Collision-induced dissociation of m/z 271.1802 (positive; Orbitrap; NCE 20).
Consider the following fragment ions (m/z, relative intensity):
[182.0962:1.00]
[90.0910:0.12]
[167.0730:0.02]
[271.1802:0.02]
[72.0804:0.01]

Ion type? [M+H]+. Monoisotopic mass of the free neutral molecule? 270.1732. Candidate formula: C17H22N2O. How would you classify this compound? Benzene and substituted derivatives / Benzylethers. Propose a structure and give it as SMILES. CN(C)CCOC(C)(c1ccccc1)c1ccccn1. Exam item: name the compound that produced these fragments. UNII-WC177DTO9Q.
